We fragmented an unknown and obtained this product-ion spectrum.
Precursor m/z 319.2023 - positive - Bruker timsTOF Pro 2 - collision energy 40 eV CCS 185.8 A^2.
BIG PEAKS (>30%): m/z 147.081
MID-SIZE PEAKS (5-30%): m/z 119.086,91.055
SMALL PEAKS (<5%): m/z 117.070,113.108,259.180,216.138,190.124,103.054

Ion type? [M+H]+
Formula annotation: C18H26N2O3
Suggested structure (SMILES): CC(C)c1cccc(C(=O)N2CCN(C(C)CC(=O)O)CC2)c1
What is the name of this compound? 3-{4-[3-(propan-2-yl)benzoyl]piperazin-1-yl}butanoic acid
